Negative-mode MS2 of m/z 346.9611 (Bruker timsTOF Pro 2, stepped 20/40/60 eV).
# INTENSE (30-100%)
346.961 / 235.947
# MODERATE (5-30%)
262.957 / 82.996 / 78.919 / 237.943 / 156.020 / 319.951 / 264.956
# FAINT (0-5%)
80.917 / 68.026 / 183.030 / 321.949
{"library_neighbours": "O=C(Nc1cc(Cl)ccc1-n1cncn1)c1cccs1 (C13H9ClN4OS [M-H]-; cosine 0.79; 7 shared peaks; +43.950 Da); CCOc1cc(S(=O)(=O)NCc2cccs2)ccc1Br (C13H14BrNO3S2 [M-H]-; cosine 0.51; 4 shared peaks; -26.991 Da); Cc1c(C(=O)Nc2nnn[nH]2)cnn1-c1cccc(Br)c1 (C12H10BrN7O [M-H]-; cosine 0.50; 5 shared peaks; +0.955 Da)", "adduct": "[M-H]-", "formula": "C13H9BrN4OS", "diagnostic_ions": "78.919 = bromide", "groups": "amide, benzene ring, thiophene, aryl bromide", "smiles": "O=C(Nc1cc(Br)ccc1-n1cncn1)c1cccs1"}
